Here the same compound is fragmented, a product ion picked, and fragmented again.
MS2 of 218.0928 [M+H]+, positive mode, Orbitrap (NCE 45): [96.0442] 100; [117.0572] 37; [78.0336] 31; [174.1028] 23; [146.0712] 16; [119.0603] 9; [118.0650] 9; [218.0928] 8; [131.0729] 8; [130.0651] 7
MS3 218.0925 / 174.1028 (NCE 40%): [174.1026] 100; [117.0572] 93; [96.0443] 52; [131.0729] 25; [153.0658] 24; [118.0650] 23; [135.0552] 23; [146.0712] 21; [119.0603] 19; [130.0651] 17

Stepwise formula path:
C11H12N3O2+, minus CO2 gives C10H12N3+
Identify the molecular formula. C11H11N3O2
Inferred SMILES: CCc1c(C(=O)O)cnn1-c1ccccn1
